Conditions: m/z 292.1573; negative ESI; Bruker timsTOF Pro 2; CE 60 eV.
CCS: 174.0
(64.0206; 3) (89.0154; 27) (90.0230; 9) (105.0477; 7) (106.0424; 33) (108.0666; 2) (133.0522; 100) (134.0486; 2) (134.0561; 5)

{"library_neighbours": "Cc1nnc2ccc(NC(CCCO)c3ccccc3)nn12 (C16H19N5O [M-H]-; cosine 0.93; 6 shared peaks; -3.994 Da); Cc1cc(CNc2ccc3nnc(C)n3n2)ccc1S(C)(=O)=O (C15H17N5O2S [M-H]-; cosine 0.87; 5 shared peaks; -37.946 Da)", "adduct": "[M-H]-", "formula": "C17H19N5", "precursor_ion": "C17H18N5-", "rdbe": "11", "groups": "benzene ring", "smiles": "Cc1nnc2ccc(NC3C(c4ccccc4)C3(C)C)nn12", "name": "rac-N-[(1R,3S)-2,2-dimethyl-3-phenylcyclopropyl]-3-methyl-[1,2,4]triazolo[4,3-b]pyridazin-6-amine"}
